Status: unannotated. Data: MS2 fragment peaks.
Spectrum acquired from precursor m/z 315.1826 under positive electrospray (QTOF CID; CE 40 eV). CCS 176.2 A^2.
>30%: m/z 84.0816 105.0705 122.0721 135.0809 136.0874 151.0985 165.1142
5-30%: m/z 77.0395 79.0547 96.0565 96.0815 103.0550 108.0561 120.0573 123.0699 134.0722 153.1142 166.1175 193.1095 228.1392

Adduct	[M+H]+
Formula	C17H22N4O2
Smiles	CCc1ccccc1OCC(=O)N1CCCCC1c1nc[nH]n1
